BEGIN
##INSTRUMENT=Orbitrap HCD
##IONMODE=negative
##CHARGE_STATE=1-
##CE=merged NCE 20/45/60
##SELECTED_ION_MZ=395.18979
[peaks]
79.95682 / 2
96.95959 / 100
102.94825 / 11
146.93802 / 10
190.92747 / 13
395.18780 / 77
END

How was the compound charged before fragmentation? [M-H]-
Possible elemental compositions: C21H32O5S (+0.1 ppm), C15H25FN10S (+0.6 ppm), C18H30F2O7 (+2.8 ppm), C14H30ClFN8S (-4.0 ppm), C23H34Cl2O (-4.1 ppm); 38 CHNOPSFCl formulas within 5 ppm
Top-ranked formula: C21H32O5S
Which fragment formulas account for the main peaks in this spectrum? 96.95959 HO4S-
Rings/DBs: 6
What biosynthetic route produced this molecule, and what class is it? Terpenoids > Steroids > Pregnane steroids
Can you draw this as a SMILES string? OS(=O)(=O)OC1CCC2(C)C(=CCC3C2CCC2(C)C(C(C)=O)CCC32)C1
Name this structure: pregnenolone sulfate
